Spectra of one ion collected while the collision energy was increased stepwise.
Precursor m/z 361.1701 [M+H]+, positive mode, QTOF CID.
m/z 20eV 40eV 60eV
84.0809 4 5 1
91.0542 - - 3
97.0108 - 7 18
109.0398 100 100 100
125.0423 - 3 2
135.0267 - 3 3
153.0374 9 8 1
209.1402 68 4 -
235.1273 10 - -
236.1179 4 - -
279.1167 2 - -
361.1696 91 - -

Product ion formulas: 209.1402 C10H17N4O+; 109.0398 C5H5N2O+; 97.0108 C5H5S+
Elemental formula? C18H24N4O2S
In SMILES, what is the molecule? Cn1cc(C(=O)NC2CCN(C(=O)CCCc3cccs3)CC2)cn1
